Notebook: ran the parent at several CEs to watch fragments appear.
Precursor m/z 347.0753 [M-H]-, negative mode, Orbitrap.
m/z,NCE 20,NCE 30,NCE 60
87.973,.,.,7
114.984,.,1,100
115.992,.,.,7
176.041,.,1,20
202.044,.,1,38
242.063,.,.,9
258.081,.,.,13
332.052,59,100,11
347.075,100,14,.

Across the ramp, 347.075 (C14H15N6OS2-) is the base peak at the low end and 114.984 (C2HN3OS-) at the high end.
Fragments	332.052 C13H12N6OS2-, 202.044 C10H8N3S-, 176.041 C9H8N2S-, 114.984 C2HN3OS-
Formula	C14H16N6OS2
Smiles	C[S+]([O-])c1nncn1Cc1nc(N)c2c3c(sc2n1)CCCC3
